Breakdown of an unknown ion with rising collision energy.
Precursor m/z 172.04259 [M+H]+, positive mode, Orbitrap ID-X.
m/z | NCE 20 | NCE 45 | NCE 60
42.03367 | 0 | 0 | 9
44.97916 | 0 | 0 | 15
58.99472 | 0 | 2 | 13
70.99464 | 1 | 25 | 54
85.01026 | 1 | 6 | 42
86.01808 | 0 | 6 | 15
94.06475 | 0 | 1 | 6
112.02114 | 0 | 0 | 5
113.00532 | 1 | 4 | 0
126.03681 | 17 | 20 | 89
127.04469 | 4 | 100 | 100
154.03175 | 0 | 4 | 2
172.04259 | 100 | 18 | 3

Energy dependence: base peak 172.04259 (C7H10NO2S+) at low CE -> 127.04469 (C6H9NS+) at high CE.
{"fragments": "127.04469 C6H9NS+; 126.03681 C6H8NS+", "formula": "C7H9NO2S", "smiles": "Cc1nc(C)c(CC(=O)O)s1"}
